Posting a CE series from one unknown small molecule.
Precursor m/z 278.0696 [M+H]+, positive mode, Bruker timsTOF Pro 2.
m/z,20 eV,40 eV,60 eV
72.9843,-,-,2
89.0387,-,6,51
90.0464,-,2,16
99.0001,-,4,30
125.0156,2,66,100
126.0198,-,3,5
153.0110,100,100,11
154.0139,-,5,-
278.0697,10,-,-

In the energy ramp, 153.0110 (C8H6ClO+) starts as the base peak and 125.0156 (C7H6Cl+) ends as it.
fragments: 153.0110 C8H6ClO+, 125.0156 C7H6Cl+, 90.0464 C7H6+, 89.0387 C7H5+
formula: C13H12ClN3O2
name: 2-chloro-3-methyl-N-(6-methyl-2-oxo-1,2-dihydropyrimidin-4-yl)benzamide
smiles: [nH]1c(C)cc(NC(=O)c2cccc(C)c2Cl)nc1=O
